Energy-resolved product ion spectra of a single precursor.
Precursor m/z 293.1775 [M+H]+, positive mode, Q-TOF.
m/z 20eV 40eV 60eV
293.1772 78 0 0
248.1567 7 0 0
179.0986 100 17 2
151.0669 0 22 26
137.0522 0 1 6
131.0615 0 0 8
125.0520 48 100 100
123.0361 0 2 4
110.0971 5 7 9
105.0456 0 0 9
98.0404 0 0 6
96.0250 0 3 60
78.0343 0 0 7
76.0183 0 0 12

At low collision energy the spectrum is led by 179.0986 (C10H12FN2+); at high energy, 125.0520 (C6H6FN2+) takes over.
What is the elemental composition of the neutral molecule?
C15H21FN4O
Connectivity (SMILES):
NC(=O)C1CCCN1C1CCN(c2ncccc2F)CC1
